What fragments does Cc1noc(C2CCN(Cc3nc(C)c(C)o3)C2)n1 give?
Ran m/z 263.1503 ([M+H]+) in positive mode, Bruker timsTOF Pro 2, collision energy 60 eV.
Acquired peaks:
intense, over 30%	69.045 82.066 83.025 110.060
moderate, 5 to 30%	67.042 68.050 69.034 80.050 83.050 109.077
faint, up to 5%	125.070 166.098
Ion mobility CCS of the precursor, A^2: 158.4
